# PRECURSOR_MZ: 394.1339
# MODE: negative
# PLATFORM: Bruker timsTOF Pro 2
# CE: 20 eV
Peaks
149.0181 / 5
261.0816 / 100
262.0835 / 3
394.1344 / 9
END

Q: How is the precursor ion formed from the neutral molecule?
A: [M-H]-
Q: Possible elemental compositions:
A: C12H25N7O4S2 (+0.6 ppm), C12H22F5N5O2S (-0.7 ppm), C20H21N5O2S (-1.1 ppm), C16H27ClFN3O3S (-8.6 ppm), C15H27ClN3O5P (+8.8 ppm); 127 CHNOPSFCl formulas within 10 ppm
Q: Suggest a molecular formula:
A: C20H21N5O2S
Q: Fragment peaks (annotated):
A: 261.0816 C12H13N4OS-, 149.0181 C7H5N2S-
Q: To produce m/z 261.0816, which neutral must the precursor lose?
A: C8H7NO
Q: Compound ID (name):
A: 4-{3-methyl-[1,2]thiazolo[5,4-b]pyridine-5-carbonyl}-N-(3-methylphenyl)piperazine-1-carboxamide
Q: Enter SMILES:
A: Cc1cccc(NC(=O)N2CCN(C(=O)c3cnc4snc(C)c4c3)CC2)c1
